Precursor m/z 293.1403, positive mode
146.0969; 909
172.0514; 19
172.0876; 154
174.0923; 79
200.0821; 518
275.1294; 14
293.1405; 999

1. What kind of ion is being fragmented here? [M+H]+
2. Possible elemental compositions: C9H18ClFN8 (+1.1 ppm), C17H16N4O (+2.1 ppm), C15H21N2O2P (-3.6 ppm), C11H18F2N4O3 (-5.7 ppm), C10H13FN10 (+7.4 ppm); 25 CHNOPSFCl formulas within 10 ppm
3. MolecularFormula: C17H16N4O
4. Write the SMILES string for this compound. N#Cc1cccnc1NC1CCCN(c2ccccc2)C1=O
5. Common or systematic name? 2-[(2-oxo-1-phenylpiperidin-3-yl)amino]pyridine-3-carbonitrile
6. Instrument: Bruker timsTOF Pro 2
7. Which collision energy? 20 eV
8. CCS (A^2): 170.7
